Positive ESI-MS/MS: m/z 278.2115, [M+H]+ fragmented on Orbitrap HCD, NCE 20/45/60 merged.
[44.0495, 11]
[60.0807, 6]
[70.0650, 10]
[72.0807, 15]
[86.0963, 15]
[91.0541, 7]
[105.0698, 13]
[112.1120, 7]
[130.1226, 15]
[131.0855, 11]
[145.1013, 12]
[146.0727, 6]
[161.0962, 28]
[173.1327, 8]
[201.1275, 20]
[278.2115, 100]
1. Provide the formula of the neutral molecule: C17H27NO2
2. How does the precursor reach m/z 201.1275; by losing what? C3H11NO
3. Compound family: Benzenoids > Indanes
4. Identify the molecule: Zenidolol
5. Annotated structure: Cc1ccc(OCC(O)C(C)NC(C)C)c2c1CCC2
